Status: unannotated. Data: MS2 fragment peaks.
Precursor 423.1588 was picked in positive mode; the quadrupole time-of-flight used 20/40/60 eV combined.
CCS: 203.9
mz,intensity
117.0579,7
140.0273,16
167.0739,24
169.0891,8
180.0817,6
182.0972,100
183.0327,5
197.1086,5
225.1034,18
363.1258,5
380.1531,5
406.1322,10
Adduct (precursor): [M+H]+. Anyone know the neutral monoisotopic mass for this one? 422.1510. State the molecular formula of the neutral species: C23H23ClN4O2. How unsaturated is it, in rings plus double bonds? 14. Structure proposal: NC(=O)NC(CC(=O)N1CC=C(c2c[nH]c3ccccc23)CC1)c1ccccc1Cl.
